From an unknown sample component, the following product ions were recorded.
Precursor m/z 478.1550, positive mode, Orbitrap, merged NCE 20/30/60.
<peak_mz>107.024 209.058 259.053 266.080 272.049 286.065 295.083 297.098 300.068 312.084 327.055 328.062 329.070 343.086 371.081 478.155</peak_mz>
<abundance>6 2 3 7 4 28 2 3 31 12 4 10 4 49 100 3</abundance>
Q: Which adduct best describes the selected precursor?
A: [M+H]+
Q: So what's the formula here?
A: C24H23N5O4S
Q: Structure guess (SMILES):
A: COc1ccccc1-c1nc(SCC(=O)Nc2ccccc2C)c2c(=O)n(C)c(=O)n(C)c2n1
